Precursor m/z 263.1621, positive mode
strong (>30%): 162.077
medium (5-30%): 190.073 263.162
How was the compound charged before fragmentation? [M+H]+
What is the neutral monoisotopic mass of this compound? 262.1542
Molecular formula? C12H18N6O
Identify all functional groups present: amide; imidazole; pyrimidine
Putative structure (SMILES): c12ncnc(NC(C)C(=O)NC(C)(C)C)c1[nH]cn2
Putative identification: N-tert-butyl-2-[(7H-purin-6-yl)amino]propanamide
MS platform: Orbitrap ID-X
CE: 30% (normalized)
